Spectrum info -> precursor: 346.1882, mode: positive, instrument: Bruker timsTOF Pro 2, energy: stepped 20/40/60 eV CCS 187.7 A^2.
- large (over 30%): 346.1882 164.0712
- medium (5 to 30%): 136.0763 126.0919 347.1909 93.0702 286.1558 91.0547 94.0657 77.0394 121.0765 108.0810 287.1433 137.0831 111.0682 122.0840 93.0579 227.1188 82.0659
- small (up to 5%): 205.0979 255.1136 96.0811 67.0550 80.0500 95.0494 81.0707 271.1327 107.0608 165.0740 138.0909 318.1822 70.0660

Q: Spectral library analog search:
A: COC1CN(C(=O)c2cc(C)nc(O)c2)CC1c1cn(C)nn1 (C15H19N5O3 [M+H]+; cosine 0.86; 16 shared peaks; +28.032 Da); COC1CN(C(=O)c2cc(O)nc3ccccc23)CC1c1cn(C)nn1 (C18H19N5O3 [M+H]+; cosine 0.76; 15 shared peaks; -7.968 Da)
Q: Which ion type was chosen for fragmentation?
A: [M+H]+
Q: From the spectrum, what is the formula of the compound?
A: C17H23N5O3
Q: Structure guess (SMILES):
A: COC1CN(C(=O)c2cc(O)nc(C(C)C)c2)CC1c1cn(C)nn1
